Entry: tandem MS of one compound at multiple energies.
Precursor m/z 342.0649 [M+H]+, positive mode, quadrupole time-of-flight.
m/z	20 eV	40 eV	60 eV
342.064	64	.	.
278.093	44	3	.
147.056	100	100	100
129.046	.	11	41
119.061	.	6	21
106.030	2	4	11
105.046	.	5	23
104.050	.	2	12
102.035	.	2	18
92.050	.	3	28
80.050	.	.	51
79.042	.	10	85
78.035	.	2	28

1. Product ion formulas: 278.093 C16H12N3O2+, 147.056 C8H7N2O+, 129.046 C8H5N2+, 119.061 C7H7N2+, 106.030 C6H4NO+, 104.050 C7H6N+, 102.035 C7H4N+, 80.050 C5H6N+
2. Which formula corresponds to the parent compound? C17H12ClN3O3
3. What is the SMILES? O=C(Nc1cc(Cl)cc2c1OCC2)c1cc(-c2cccnc2)on1
